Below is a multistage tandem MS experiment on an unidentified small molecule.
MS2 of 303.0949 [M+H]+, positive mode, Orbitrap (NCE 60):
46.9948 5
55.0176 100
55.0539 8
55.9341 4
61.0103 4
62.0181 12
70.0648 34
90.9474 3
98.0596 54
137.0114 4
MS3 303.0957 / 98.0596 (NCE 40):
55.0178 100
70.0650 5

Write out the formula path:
C13H14F3N2O3+, minus C8H6F3NO2 gives C5H8NO+
FORMULA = C13H13F3N2O3
SMILES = N(C(=O)C1CCCC(=O)N1)c1ccc(OC(F)F)c(F)c1
